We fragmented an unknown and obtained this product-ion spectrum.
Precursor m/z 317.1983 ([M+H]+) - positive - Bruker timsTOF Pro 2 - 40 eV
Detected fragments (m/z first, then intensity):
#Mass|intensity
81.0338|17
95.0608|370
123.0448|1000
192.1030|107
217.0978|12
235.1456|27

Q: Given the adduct [M+H]+, what is the neutral mass? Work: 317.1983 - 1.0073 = 316.1910 Da.
Mass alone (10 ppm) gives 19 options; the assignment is C17H24N4O2, error +3.5 ppm, RDBE 8.
Formulas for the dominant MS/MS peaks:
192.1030 C11H14NO2+, loss of C6H11N3
123.0448 C7H7O2+, loss of C10H18N4
95.0608 C5H7N2+, loss of C12H18N2O2
Result: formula C17H24N4O2, SMILES Cc1cc(C(=O)NC2CCN(Cc3nccn3C)CC2)c(C)o1
